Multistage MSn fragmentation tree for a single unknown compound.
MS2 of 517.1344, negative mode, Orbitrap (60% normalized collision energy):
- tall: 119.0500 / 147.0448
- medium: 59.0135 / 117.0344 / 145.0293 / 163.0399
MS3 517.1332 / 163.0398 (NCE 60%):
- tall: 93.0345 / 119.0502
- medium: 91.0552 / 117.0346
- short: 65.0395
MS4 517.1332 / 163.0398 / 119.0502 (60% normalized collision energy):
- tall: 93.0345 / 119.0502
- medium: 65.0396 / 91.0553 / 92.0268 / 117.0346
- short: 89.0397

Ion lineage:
C25H25O12-, minus C16H18O9 gives C9H7O3-, minus CO2 gives C8H7O-
Adduct	[M-H]-
Formula	C25H26O12
Class	Phenylpropanoids and polyketides / Cinnamic acids and derivatives
Smiles	O=C(C=Cc1ccc(O)cc1)OCC1=CC2OC(=O)C3=COC(OC4OC(CO)C(O)C(O)C4O)C1C32
Name	10-O-Coumaroyl-10-O-deacetylasperuloside
Reported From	Daphniphyllum himalense, Daphniphyllum himalaense, Daphniphyllum angustifolium
